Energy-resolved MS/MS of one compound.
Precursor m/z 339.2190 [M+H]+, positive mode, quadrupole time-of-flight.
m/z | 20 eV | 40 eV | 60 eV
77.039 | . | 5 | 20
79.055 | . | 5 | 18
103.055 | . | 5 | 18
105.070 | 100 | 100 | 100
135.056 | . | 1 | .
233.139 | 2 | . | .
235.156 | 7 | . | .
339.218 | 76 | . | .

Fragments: 105.070 C8H9+; 103.055 C8H7+; 79.055 C6H7+; 77.039 C6H5+
Formula: C20H26N4O
Smiles: CCc1ncncc1C(=O)N1CCCN(Cc2ccc(C)cc2)CC1
